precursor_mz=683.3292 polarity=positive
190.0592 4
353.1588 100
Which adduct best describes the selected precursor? [2M+Na]+
Neutral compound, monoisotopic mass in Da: 330.1692
Formula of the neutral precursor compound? C17H22N4O3
Parent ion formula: C34H44N8NaO6+
Name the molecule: N-[1-(2-methoxyethyl)-1H-pyrazol-3-yl]-N'-methyl-N'-[(3-methylphenyl)methyl]ethanediamide
Give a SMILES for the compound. c1(CN(C)C(=O)C(=O)Nc2ccn(CCOC)n2)cccc(C)c1
Which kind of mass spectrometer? Bruker timsTOF Pro 2
Energy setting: 40 eV
Collision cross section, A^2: 243.9
